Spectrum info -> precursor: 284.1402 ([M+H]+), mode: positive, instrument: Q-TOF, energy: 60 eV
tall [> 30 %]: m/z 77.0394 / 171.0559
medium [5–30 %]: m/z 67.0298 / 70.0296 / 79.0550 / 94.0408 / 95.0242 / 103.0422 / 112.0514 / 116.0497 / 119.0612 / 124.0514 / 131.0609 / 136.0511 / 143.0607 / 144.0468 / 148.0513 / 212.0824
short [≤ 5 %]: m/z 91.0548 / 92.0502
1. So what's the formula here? C16H17N3O2
2. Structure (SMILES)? OCC1C2CN(c3nccc(Oc4ccccc4)n3)CC12
